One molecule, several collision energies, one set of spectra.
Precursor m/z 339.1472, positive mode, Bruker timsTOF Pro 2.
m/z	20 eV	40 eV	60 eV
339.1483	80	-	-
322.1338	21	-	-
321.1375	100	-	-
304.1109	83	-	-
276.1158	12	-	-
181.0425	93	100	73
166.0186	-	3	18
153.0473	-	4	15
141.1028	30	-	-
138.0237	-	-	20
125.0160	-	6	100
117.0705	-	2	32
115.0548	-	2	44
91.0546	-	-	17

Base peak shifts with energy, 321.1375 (C17H22ClN2O2+) first, then 125.0160 (C7H6Cl+) at the top of the ramp.
Adduct: [M+H]+
Formula: C17H23ClN2O3
Smiles: CC(C)c1ccc(C(=O)N2CCCC(O)(CC(N)=O)C2)cc1Cl
